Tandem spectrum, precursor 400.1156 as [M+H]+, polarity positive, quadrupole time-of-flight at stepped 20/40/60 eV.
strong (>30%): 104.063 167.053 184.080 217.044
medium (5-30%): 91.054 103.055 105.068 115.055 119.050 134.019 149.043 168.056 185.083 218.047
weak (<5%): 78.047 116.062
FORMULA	C20H21N3O2S2
SMILES	Cc1ccccc1-c1cnc(NC(=O)NC(CS(C)=O)c2ccccc2)s1
